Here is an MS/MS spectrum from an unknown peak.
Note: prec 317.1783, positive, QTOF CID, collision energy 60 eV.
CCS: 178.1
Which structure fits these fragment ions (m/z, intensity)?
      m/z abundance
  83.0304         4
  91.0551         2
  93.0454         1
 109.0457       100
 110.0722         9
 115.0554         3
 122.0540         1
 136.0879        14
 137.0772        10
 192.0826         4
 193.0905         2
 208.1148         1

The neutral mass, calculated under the [M+H]+ assumption, is 317.1783 - 1.0073 = 316.1710 Da.
Taking C17H21FN4O from the 24 candidates at 10 ppm (+3.4 ppm error, RDBE 9).
Observed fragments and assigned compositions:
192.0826 C11H11FNO+, loss of C6H11N3
137.0772 C9H10F+, loss of C8H12N4O
109.0457 C7H6F+, loss of C10H16N4O; fluorobenzyl
Substructure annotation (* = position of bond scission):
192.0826 *CNC(=O)C(C)(C)c1ccccc1F
137.0772 *C(C)(C)c1ccccc1F
The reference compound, Cc1ccc(NCCNC(=O)C(C)(C)c2ccccc2F)nn1, has the formula C17H21FN4O.
